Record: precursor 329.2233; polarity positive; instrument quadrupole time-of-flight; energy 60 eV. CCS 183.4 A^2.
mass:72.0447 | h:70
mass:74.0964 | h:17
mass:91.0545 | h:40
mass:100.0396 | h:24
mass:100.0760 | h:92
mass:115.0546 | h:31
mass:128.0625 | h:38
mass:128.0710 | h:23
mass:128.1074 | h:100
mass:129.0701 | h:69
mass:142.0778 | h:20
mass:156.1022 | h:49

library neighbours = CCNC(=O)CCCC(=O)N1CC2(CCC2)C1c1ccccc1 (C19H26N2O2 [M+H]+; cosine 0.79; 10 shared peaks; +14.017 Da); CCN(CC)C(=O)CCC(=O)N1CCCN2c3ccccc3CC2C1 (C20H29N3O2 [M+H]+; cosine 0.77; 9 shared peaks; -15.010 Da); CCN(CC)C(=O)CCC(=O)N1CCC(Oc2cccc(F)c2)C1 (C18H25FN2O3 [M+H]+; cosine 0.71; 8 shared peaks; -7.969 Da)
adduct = [M+H]+
neutral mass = 328.2151
formula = C20H28N2O2
fragments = 156.1022 C8H14NO2+, 129.0701 C10H9+, 128.1074 C7H14NO+, 128.0625 C10H8+, 115.0546 C9H7+, 100.0760 C5H10NO+, 91.0545 C7H7+, 72.0447 C3H6NO+
rdbe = 8
name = N,N-diethyl-4-oxo-4-{1-phenyl-2-azaspiro[3.3]heptan-2-yl}butanamide
smiles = CCN(CC)C(=O)CCC(=O)N1CC2(CCC2)C1c1ccccc1
